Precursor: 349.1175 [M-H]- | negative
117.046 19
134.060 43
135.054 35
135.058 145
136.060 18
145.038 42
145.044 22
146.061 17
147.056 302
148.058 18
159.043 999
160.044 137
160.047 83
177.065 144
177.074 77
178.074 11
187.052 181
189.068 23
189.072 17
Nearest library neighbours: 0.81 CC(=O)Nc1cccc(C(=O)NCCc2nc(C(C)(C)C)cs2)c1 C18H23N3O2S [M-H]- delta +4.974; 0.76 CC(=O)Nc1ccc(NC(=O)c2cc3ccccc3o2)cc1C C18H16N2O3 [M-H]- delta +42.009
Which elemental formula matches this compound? C18H17F3N2O2
Major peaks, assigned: 187.052 C10H7N2O2-, 159.043 C8H6F3-, 147.056 C8H7N2O-, 134.060 C8H8NO-
Q: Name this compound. 3-acetamido-N-{2-[4-(trifluoromethyl)phenyl]ethyl}benzamide
What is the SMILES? N(CCc1ccc(C(F)(F)F)cc1)C(=O)c1cccc(NC(C)=O)c1
Which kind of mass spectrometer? Bruker timsTOF Pro 2
Collision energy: 40 eV
Collision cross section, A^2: 179.7
